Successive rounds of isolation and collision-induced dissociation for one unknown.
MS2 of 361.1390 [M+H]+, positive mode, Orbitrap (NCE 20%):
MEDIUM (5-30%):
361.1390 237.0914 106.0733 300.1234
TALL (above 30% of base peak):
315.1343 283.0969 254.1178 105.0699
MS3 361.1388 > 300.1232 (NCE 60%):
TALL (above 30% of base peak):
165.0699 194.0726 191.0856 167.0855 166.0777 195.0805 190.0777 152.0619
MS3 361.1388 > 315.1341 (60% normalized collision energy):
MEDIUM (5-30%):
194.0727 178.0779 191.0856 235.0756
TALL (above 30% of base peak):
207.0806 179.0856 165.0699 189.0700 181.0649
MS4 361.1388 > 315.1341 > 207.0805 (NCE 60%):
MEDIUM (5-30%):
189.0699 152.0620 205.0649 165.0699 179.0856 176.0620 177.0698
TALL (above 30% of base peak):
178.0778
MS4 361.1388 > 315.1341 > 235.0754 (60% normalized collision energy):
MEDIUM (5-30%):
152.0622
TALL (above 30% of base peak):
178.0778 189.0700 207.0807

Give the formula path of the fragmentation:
C18H21N2O6+ -(CH3NO2)-> C17H18NO4+
C18H21N2O6+ -(CH2O2)-> C17H19N2O4+ -(CH8N2O2)-> C16H11O2+
Formula	C18H20N2O6
Class	Amino acids, peptides, and analogues
Name	L,L-dityrosine
Smiles	NC(Cc1ccc(O)c(-c2cc(CC(N)C(=O)O)ccc2O)c1)C(=O)O
